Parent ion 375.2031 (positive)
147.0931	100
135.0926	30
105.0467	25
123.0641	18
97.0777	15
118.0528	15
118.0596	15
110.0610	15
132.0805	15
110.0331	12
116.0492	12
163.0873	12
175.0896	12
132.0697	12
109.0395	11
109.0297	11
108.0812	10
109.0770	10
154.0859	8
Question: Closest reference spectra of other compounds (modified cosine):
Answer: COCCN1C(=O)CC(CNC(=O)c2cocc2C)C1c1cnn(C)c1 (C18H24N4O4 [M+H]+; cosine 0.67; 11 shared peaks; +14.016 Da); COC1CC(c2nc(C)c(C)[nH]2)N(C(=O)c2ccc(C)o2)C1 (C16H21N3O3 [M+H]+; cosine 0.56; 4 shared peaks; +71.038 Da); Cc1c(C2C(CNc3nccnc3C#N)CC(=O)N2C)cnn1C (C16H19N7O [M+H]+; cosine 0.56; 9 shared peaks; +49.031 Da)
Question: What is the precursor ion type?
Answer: [M+H]+
Question: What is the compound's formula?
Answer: C19H26N4O4
Question: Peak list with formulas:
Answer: 147.0931 C9H11N2+; 135.0926 C8H11N2+; 132.0805 C9H10N+; 118.0528 C7H6N2+; 116.0492 C8H6N+; 110.0610 C6H8NO+; 105.0467 C6H5N2+; 97.0777 C5H9N2+
Question: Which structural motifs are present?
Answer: amide; lactam; methoxy; furan; pyrazole
Question: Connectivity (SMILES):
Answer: C1(CNC(=O)c2cocc2C)CC(=O)N(CCOC)C1c1cnn(C)c1C
Question: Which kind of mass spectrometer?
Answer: Bruker timsTOF Pro 2
Question: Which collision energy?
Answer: 60 eV
Question: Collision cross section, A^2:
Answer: 280.1
